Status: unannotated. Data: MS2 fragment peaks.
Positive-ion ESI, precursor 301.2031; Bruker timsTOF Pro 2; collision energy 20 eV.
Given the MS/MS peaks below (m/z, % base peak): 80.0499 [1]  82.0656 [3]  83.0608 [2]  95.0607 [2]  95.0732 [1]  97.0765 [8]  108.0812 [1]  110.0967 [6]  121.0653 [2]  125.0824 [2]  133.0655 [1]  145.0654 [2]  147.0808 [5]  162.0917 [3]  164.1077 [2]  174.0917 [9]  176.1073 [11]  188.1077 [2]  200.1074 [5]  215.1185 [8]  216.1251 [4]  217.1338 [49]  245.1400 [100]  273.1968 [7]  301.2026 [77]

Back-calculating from [M+H]+, 301.2031 - 1.0073 yields a neutral mass of 300.1958 Da.
Exam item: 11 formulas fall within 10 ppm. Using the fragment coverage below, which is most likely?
C14H25FN4O2 -1.1 ppm, 16%
C9H26ClFN8 +1.7 ppm, 58%
C17H24N4O +2.7 ppm, 100%
C17H32S2 +4.3 ppm, 42%
Note: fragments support C17H24N4O best. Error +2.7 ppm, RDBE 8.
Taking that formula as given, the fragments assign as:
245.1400 C13H17N4O+, loss of butene (C4H8)
176.1073 C11H14NO+, loss of C6H11N3
174.0917 C11H12NO+, loss of C6H13N3
147.0808 C10H11O+, loss of C7H14N4
Substructures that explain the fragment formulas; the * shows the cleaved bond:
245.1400 *n1cc(CN2CCOc3ccc(C)cc3C2)nn1
176.1073 *CN1CCOc2ccc(C)cc2C1
174.0917 *CN1CCOc2ccc(C)cc2C1
147.0808 *CCOc1ccc(C)cc1C*
Confirmed: Cc1ccc2c(c1)CN(Cc1cn(C(C)(C)C)nn1)CCO2 (C17H24N4O).
